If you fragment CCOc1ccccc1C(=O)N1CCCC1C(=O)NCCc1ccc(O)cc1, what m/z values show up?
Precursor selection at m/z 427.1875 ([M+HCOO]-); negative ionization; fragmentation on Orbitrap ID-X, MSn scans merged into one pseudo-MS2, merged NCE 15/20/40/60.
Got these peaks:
41.9984,94 | 44.9978,480 | 114.0560,474 | 118.0299,223 | 190.0873,82 | 215.0826,268 | 353.1505,325 | 381.1818,999
